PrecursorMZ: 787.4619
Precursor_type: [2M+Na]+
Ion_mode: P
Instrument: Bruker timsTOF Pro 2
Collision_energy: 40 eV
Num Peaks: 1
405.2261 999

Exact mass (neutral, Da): 382.2369
Which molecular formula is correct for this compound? C22H30N4O2
